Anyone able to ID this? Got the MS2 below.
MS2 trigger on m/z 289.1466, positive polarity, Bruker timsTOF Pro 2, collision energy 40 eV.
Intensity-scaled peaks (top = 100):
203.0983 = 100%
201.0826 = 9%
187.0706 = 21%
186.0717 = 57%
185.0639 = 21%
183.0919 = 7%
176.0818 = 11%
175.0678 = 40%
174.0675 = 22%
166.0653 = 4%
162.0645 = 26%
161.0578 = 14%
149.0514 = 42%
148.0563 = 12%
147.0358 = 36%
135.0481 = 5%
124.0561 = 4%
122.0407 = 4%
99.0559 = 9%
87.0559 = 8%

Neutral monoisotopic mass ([M+H]+): 289.1466 - 1.0073 = 288.1393 Da
23 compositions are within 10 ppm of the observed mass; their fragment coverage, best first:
C15H17FN4O +2.4 ppm, 82%
C10H20N6O2S +8.6 ppm, 70%
C7H21FN6O3S +4.6 ppm, 67%
C15H17FN4O accounts for the largest share of fragment intensity and is selected (+2.4 ppm, RDBE 9).
Fragment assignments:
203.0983 C12H12FN2+, loss of C3H6N2O
201.0826 C12H10FN2+, loss of C3H8N2O
186.0717 C12H9FN+, loss of C3H9N3O
185.0639 C12H8FN+, loss of C3H10N3O
175.0678 C10H8FN2+, loss of C5H10N2O
149.0514 C8H6FN2+, loss of C7H12N2O
148.0563 C9H7FN+, loss of C6H11N3O
147.0358 C8H4FN2+, loss of C7H14N2O
99.0559 C4H7N2O+, loss of C11H11FN2
Identified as N#Cc1c(F)cccc1N1CCCC(N2CCNC2=O)C1 (molecular formula C15H17FN4O).
Heads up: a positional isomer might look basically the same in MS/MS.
